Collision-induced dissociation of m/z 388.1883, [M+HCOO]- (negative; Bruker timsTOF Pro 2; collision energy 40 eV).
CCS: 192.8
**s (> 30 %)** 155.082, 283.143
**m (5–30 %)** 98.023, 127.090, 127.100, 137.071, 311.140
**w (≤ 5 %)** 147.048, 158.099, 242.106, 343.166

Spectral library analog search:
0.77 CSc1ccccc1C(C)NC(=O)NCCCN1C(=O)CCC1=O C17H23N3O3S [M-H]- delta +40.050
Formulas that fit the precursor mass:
C19H25N3O3 (+1.5 ppm), C18H30ClNO3 (-3.9 ppm), C14H31FNO5P (-6.7 ppm), C16H29N3O3S (-8.4 ppm); 39 CHNOPSFCl formulas within 10 ppm
Suggest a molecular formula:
C19H25N3O3
Identify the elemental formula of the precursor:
C20H26N3O5-
Which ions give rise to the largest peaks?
283.143 C17H19N2O2-, 155.082 C7H11N2O2-, 127.090 C6H11N2O-
Equivalents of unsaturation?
9
Write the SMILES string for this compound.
O=C(NCCCN1C(=O)CCC1=O)NC1CCCCc2ccccc21
